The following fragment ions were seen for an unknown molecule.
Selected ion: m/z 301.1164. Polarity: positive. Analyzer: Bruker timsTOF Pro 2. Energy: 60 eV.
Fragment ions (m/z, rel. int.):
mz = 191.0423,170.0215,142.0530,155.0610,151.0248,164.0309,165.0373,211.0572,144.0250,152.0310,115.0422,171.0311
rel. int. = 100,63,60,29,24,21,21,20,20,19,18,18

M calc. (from [M+H]+): 301.1164 - 1.0073 = 300.1091 Da
We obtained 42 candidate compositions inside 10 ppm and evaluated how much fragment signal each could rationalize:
C7H15F3N8S -0.4 ppm, 85%
C14H15F3N2O2 +1.9 ppm, 96%
C12H12N8O2 +2.7 ppm, 90%
C17H14F2N2O +5.7 ppm, 81%
The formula C14H15F3N2O2 best accounts for the observed fragments, at +1.9 ppm and RDBE 7.
Which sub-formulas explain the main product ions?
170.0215 C8H3F3N+, loss of C6H13NO2
164.0309 C9H4F2N+, loss of C5H12FNO2
152.0310 C8H4F2N+, loss of C6H12FNO2
142.0530 C9H6N2+, loss of C5H10F3O2
115.0422 C8H5N+, loss of C6H11F3NO2
These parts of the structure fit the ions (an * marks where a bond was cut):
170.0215 *c1ccc(C#N)c(C(F)(F)F)c1
Pretty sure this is COC1CC(CO)N(c2ccc(C#N)c(C(F)(F)F)c2)C1 - formula checks out as C14H15F3N2O2.
